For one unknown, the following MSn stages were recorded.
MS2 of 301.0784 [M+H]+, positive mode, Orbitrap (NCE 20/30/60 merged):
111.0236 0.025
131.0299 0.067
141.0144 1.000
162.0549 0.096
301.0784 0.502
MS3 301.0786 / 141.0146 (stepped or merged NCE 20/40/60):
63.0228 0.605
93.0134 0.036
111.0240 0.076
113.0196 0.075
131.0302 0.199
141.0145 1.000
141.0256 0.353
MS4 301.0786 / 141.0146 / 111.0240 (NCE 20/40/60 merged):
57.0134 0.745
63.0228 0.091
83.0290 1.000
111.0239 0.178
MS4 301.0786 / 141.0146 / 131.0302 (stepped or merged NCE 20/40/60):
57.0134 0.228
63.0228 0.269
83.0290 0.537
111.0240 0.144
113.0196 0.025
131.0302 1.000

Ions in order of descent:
C16H11F2N2O2+, minus C9H8N2O gives C7H3F2O+
Q: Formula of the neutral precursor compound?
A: C16H10F2N2O2
Q: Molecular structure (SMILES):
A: c1(C(=O)Nc2nc(-c3ccccc3)co2)ccc(F)cc1F
